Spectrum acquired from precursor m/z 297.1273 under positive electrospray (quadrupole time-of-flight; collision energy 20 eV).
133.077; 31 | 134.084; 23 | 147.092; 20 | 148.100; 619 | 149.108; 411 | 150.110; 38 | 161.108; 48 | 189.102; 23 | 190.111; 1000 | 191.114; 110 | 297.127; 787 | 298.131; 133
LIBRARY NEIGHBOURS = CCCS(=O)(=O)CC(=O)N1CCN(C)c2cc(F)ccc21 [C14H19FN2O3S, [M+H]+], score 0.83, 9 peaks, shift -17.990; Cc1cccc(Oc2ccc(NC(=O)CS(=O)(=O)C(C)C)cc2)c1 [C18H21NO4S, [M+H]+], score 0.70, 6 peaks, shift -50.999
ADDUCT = [M+H]+
CANDIDATE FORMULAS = C14H20N2O3S (+1.9 ppm), C12H25O4PS (-3.7 ppm), C14H23ClF2S (+7.8 ppm); 33 CHNOPSFCl formulas within 10 ppm
FORMULA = C14H20N2O3S
FRAGMENTS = 190.111 C11H14N2O+; 161.108 C10H13N2+; 149.108 C9H13N2+; 148.100 C9H12N2+; 133.077 C8H9N2+
SMILES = CCCS(=O)(=O)CC(=O)N1CCN(C)c2ccccc21
